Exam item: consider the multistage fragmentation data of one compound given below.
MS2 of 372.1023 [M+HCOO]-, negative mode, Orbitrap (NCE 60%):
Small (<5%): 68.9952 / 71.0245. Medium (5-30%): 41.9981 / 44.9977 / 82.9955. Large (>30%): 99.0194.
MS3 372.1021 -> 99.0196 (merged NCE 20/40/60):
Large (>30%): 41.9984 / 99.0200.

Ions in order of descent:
C18H18N3O4S- -(C15H15NO2S)-> C3H3N2O2-
Question: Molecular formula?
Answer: C17H17N3O2S
Question: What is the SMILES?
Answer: O=C(CNC(=O)c1cccs1)NCCc1c[nH]c2ccccc12
Question: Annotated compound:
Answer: N-[2-(1H-indol-3-yl)ethyl]-2-[(thiophen-2-yl)formamido]acetamide
